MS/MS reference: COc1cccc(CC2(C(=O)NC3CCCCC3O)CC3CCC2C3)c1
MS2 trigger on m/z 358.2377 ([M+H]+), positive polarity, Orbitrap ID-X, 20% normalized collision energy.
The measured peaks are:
98.096 121 C6H12N+
116.107 118 C6H14NO+
215.143 999 C15H19O+
243.138 21 C16H19O2+
358.237 202 C22H32NO3+
